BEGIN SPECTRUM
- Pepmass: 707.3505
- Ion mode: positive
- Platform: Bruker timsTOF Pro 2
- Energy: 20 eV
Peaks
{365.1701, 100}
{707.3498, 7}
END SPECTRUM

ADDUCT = [2M+Na]+
FORMULA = C17H22N6O2
FRAGMENTS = 365.1701 C17H22N6NaO2+
